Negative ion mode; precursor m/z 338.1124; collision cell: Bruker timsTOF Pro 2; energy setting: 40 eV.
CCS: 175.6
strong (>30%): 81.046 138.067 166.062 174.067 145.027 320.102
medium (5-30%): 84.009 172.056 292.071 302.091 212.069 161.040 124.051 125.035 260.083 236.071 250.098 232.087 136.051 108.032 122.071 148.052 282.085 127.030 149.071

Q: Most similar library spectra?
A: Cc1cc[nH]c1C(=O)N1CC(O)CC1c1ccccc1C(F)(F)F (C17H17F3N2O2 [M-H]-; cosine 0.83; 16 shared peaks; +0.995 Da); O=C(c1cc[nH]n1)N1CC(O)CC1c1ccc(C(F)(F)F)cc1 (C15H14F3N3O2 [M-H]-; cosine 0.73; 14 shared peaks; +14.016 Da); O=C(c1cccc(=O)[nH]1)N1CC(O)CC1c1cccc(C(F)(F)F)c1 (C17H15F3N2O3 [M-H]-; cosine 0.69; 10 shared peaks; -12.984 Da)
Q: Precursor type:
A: [M-H]-
Q: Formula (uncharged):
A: C16H16F3N3O2
Q: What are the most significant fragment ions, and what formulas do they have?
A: 166.062 C7H8N3O2-; 138.067 C6H8N3O-; 81.046 C4H5N2-
Q: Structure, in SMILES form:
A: Cc1cc(C(=O)N2CC(O)CC2c2ccccc2C(F)(F)F)[nH]n1
